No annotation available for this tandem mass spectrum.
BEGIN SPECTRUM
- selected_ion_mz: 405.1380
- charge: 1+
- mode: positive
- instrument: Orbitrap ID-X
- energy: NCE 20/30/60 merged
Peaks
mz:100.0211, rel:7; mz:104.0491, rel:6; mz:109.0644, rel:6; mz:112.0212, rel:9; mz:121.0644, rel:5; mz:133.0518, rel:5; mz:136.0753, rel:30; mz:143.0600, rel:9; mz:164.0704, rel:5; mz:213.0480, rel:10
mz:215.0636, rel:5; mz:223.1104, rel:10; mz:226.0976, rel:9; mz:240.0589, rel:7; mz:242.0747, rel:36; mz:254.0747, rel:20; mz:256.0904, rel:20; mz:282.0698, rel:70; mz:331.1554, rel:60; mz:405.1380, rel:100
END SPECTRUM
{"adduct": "[M+H]+", "formula": "C22H20N4O2S", "rdbe": "15", "smiles": "COc1ccc(NC(=O)CSc2cc(C)nc3c(-c4ccccc4)cnn23)cc1"}
